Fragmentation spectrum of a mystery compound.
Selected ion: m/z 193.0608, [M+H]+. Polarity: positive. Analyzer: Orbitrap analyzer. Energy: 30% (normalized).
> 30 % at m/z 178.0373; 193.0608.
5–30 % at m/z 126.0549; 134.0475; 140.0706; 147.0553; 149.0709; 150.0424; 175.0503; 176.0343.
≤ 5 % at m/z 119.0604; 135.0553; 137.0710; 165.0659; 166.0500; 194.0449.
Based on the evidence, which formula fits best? C9H8N2O3. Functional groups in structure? carboxylic acid; methoxy; pyridine; pyrazole. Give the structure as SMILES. O=C(O)c1cnn2c(OC)cccc12.
